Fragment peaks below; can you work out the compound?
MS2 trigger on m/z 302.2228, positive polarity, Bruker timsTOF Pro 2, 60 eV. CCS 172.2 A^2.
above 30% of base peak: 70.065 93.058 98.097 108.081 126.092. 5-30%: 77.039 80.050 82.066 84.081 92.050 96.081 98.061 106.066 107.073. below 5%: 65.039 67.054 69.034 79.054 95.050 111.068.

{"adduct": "[M+H]+", "formula": "C18H27N3O", "smiles": "CN1CCC(C(=O)N2CCCC(Nc3ccccc3)C2)CC1"}
